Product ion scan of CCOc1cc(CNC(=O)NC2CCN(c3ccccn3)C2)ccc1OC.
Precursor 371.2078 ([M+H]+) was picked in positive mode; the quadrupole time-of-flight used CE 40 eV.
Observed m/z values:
{"ions": [[165.092, 100, "C10H13O2+"], [137.060, 45, "C8H9O2+"], [147.092, 34, "C9H11N2+"], [190.098, 33, "C10H12N3O+"], [164.119, 18, "C9H14N3+"], [122.037, 5], [119.061, 3, "C7H7N2+"], [145.077, 3, "C9H9N2+"], [132.069, 2, "C8H8N2+"]]}
